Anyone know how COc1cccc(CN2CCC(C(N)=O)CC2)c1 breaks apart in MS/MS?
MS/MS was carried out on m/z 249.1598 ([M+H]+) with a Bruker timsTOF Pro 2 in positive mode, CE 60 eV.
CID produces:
M/Z	Height
65.038	0.15
77.038	0.37
78.046	0.56
82.065	0.05
91.055	1.00
106.042	0.11
121.066	0.38
